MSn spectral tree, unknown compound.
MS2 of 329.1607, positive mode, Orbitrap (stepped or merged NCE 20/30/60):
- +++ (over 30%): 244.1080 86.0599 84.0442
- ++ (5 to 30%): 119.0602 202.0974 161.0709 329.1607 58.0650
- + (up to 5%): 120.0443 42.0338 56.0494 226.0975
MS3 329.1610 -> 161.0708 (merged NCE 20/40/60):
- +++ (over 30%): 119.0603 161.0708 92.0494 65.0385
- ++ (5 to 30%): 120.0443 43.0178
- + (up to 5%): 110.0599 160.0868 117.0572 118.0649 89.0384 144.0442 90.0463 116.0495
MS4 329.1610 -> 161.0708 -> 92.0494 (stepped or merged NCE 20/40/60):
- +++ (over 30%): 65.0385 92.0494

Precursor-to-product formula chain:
C17H21N4O3+ -(C8H12N2O2)-> C9H9N2O+ -(C3H3NO)-> C6H6N+
Note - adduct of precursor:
[M+H]+
Give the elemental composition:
C17H20N4O3
Structure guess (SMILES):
Cc1cc(=O)nc(-c2ccc(NC(=O)CC3COCCN3)cc2)[nH]1
